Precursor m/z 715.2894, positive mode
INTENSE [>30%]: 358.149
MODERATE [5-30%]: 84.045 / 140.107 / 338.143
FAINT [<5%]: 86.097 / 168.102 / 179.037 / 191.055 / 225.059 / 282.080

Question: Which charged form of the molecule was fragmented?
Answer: [2M+H]+
Question: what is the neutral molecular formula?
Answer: C15H18F3N5O2
Question: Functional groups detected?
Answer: lactam; pyrazole; trifluoromethyl
Question: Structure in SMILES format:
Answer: CC(C)CN1CC(c2nc(-c3cn(C)nc3C(F)(F)F)no2)CC1=O
Question: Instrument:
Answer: Bruker timsTOF Pro 2
Question: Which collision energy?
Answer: stepped 20/40/60 eV
Question: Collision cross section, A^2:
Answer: 246.3
